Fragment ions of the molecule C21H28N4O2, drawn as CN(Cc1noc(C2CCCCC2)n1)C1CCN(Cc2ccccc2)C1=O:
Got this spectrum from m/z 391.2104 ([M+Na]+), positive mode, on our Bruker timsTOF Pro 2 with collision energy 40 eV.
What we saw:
peak_list <- data.frame(x = c(72.0802, 91.0551, 151.0878, 189.1394, 189.1437, 217.1345, 252.1084),
  relInt = c(25, 21, 24, 6, 9, 100, 5),
  ann = c("C4H10N+", "C7H7+", "C8H11N2O+", "C12H17N2+", NA, "C13H17N2O+", "C13H15N3NaO+"))
